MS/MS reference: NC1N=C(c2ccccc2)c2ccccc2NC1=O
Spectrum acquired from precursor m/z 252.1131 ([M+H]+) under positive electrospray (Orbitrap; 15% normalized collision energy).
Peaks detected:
+++ (> 30 %): 235.0864
++ (5–30 %): 234.1026 / 207.0915
+ (≤ 5 %): 252.1130
